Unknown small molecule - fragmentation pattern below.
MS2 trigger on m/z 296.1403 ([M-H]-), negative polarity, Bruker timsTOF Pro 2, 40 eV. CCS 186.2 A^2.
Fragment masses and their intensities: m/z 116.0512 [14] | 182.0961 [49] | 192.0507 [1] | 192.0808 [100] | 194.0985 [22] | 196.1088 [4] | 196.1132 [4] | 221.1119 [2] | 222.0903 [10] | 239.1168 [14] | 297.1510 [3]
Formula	C17H19N3O2
Smiles	CNC(=O)NC(=O)CNc1ccccc1Cc1ccccc1
